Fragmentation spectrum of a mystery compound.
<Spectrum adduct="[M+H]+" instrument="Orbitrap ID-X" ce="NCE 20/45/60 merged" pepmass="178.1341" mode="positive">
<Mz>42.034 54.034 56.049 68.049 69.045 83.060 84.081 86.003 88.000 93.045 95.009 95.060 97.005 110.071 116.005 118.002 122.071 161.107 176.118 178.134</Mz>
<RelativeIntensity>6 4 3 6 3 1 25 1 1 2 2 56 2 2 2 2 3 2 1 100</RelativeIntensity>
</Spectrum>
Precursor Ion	C10H16N3+
Fragments	95.060 C5H7N2+; 84.081 C5H10N+; 68.049 C4H6N+; 56.049 C3H6N+; 54.034 C3H4N+; 42.034 C2H4N+
Diagnostic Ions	84.081 = tetrahydropyridinium (piperidine type)
Formula	C10H15N3
Class	Organonitrogen compounds / Amines
Groups	aniline nitrogen; piperidine
Smiles	Cc1nccnc1N1CCCCC1
Name	Modaline
